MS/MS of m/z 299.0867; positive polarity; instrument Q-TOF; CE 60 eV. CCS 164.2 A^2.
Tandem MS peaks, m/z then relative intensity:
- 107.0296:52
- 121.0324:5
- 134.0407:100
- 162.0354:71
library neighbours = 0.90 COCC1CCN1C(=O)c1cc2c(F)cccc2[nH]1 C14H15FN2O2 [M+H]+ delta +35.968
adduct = [M+H]+
neutral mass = 298.0787
formula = C13H15FN2O3S
fragments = 162.0354 C9H5FNO+, 134.0407 C8H5FN+, 121.0324 C4H9O2S+
groups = amide; sulfone; benzene ring; indole; aryl fluoride
smiles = N(CCCS(C)(=O)=O)C(=O)c1c[nH]c2ccc(F)cc12
